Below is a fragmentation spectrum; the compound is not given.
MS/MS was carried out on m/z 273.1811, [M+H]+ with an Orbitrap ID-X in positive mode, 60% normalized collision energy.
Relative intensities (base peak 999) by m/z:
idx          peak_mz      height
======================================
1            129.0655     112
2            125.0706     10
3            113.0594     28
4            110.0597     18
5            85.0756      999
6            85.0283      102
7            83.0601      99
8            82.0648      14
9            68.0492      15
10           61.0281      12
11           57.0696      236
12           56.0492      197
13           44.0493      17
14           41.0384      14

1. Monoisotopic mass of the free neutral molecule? 272.1736
2. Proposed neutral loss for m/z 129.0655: C8H16O2
3. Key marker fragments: 57.0696 = butyl cation
4. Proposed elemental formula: C13H24N2O4
5. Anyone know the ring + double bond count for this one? 3
6. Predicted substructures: ester; secondary amine; carbamate; piperazine
7. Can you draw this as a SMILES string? CCOC(=O)CC1CN(C(=O)OC(C)(C)C)CCN1
